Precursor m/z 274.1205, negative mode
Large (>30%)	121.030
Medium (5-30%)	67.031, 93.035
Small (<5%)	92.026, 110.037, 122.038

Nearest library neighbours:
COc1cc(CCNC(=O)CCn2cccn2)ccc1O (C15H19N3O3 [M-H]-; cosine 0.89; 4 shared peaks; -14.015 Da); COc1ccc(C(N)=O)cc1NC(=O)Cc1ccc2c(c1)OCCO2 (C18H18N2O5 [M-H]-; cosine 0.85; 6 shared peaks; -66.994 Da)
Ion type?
[M-H]-
Provide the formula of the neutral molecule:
C14H17N3O3
Peak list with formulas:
121.030 C7H5O2-; 93.035 C6H5O-; 67.031 C3H3N2-
Molecular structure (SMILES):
COc1ccc(CCNC(=O)c2cc[nH]n2)cc1OC
Instrument:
Bruker timsTOF Pro 2
CE:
60 eV
CCS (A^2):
163.4
